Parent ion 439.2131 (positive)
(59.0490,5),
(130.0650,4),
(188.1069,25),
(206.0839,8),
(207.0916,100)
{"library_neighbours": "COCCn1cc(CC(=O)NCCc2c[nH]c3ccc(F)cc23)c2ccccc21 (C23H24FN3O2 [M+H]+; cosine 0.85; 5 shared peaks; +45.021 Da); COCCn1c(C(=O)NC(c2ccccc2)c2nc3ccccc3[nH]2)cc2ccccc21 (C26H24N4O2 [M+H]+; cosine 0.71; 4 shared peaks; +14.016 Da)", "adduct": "[M+H]+", "candidate_formulas": "C15H33ClF2N4O6 (+0.4 ppm), C27H26N4O2 (+0.6 ppm), C16H28F6N4O3 (-1.7 ppm), C17H33F3O9 (-4.2 ppm); 74 CHNOPSFCl formulas within 5 ppm", "formula": "C27H26N4O2", "fragments": "207.0916 C14H11N2+, 206.0839 C14H10N2+, 188.1069 C12H14NO+, 130.0650 C9H8N+, 59.0490 C3H7O+", "name": "N-[1H-benzimidazol-2-yl(phenyl)methyl]-2-[1-(2-methoxyethyl)-1H-indol-3-yl]acetamide", "smiles": "COCCn1cc(CC(=O)NC(c2ccccc2)c2nc3ccccc3[nH]2)c2ccccc21", "instrument": "Orbitrap ID-X", "collision_energy": "60% (normalized)"}
